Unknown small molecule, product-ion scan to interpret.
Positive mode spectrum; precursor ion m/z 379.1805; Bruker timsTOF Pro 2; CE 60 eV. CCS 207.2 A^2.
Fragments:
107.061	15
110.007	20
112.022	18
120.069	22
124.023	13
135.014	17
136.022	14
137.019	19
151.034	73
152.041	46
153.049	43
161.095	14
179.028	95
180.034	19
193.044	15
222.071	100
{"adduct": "[M+H]+", "neutral_mass": "378.1726", "precursor_ion": "C18H27N4O3S+", "fragments": "222.071 C10H12N3OS+; 179.028 C8H7N2OS+; 151.034 C7H7N2S+", "formula": "C18H26N4O3S", "smiles": "CCOC1CCN(C(=O)C(C)NC(=O)c2cc3c(C)nn(C)c3s2)CC1", "name": "N-[1-(4-ethoxypiperidin-1-yl)-1-oxopropan-2-yl]-1,3-dimethyl-1H-thieno[2,3-c]pyrazole-5-carboxamide"}
